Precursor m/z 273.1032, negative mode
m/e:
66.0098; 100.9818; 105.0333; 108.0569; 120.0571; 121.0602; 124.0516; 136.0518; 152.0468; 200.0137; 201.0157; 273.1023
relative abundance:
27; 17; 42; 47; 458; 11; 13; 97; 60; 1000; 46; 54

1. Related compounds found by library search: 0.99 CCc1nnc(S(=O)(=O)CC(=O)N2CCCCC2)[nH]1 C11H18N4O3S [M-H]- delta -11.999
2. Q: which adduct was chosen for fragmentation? [M-H]-
3. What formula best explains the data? C10H18N4O3S
4. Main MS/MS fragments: 200.0137 C6H6N3O3S-
5. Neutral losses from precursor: C4H11N (diethylamine) to 200.0137
6. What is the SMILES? CCc1nnc(S(=O)(=O)CC(=O)N(CC)CC)[nH]1
7. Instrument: Bruker timsTOF Pro 2
8. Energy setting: 20/40/60 eV combined
9. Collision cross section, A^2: 160.4
